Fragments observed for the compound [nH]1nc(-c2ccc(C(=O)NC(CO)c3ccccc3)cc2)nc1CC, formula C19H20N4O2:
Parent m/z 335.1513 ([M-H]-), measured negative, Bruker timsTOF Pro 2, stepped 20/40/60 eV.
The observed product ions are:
Abundant (over 30%): 335.1520, 171.0801
Less abundant (5 to 30%): 317.1425, 305.1417, 172.0876, 115.0302
Low abundance (up to 5%): 157.0652, 142.0404
Collision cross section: 195.5
